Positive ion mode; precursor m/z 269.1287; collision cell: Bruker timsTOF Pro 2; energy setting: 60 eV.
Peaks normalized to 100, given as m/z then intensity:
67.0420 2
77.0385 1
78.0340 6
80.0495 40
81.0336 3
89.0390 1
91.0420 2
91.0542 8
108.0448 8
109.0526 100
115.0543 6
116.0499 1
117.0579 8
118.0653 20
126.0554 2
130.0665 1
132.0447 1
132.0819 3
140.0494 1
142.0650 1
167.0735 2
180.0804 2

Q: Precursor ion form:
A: [M+H]+
Q: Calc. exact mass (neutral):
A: 268.1212
Q: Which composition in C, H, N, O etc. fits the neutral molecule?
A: C16H16N2O2
Q: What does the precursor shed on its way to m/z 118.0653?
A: C8H9NO2
Q: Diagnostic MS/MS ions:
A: 91.0542 = benzyl/tropylium
Q: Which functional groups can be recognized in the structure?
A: amide, benzene ring, pyridine
Q: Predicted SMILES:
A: CC1Cc2ccccc2N1C(=O)c1ccn(C)c(=O)c1
